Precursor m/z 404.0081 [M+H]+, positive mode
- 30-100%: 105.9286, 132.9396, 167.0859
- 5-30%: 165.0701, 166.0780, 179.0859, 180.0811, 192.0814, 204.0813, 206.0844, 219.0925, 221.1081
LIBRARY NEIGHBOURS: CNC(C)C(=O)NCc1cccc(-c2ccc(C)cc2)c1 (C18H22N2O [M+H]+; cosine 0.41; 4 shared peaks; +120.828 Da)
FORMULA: C17H14BrN3O2S
CLASS: Triazoles
SMILES: O=C(O)CSc1nnc(Br)n1-c1ccc(C2CC2)c2ccccc12
NAME: Lesinurad
INSTRUMENT: Orbitrap ID-X
COLLISION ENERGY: NCE 60
